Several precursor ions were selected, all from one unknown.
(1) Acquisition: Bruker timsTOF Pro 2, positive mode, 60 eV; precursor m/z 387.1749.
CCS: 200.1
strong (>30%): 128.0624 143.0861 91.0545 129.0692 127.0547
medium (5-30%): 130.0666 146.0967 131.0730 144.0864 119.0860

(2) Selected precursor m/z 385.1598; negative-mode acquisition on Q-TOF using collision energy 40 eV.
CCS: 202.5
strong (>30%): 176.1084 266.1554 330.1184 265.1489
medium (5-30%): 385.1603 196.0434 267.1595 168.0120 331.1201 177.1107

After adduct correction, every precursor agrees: 386.1676 from 387.1749 as [M+H]+, 386.1671 from 385.1598 as [M-H]-.
What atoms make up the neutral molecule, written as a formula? C21H26N2O3S. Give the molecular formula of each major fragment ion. from the [M+H]+ precursor, 143.0861 C11H11+; 130.0666 C9H8N+; 128.0624 C10H8+; 127.0547 C10H7+; 91.0545 C7H7+. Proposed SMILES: CC(C)Cc1ccccc1C(=O)NCc1ccc(S(=O)(=O)NC2CC2)cc1.
